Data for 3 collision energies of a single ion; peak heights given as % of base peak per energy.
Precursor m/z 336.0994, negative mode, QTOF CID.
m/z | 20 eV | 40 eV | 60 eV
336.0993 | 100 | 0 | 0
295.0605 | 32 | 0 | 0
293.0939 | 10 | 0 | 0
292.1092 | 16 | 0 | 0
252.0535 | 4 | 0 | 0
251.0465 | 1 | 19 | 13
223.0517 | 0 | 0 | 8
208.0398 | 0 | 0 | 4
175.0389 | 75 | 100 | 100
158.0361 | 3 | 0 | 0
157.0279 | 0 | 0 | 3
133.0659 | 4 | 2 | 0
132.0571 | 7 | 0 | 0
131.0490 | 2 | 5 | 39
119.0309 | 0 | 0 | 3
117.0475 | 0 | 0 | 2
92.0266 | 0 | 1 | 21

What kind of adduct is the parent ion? [M-H]-
Peak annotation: 295.0605 C15H9N3O4-; 292.1092 C17H14N3O2-; 131.0490 C9H7O-
Give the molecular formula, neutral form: C18H15N3O4
Compound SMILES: c1cc(OCC=C)ccc1C(=O)Nc1ccc(-c2noc(=O)[nH]2)cc1
